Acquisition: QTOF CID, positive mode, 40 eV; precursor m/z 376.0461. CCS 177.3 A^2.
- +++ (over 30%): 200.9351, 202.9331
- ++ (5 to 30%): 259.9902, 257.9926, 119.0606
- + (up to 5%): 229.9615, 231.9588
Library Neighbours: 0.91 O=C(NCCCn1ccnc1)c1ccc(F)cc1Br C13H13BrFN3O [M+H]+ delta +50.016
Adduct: [M+H]+
Formula: C17H15BrFN3O
Fragments: 257.9926 C10H10BrFNO+, 229.9615 C8H6BrFNO+, 200.9351 C7H3BrFO+, 119.0606 C7H7N2+
Name: N-[3-(1H-1,3-benzodiazol-1-yl)propyl]-2-bromo-5-fluorobenzamide
Smiles: O=C(NCCCn1cnc2ccccc21)c1cc(F)ccc1Br
